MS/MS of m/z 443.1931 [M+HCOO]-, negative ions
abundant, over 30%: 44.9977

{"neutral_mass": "398.1954", "candidate_formulas": "C16H27ClN8O2 (+0.9 ppm), C21H26N4O4 (-1.3 ppm), C14H28F6N4S (+2.5 ppm), C15H31ClN4O6 (+4.2 ppm), C14H31N4O7P (+4.7 ppm); 44 CHNOPSFCl formulas within 5 ppm", "formula": "C21H26N4O4", "groups": "amide, methoxy, benzene ring, pyridine, piperidine", "smiles": "COc1cccc(OC)c1C(=O)NCc1cccnc1N1CCC(C(N)=O)CC1", "instrument": "Orbitrap ID-X", "collision_energy": "NCE 60%"}
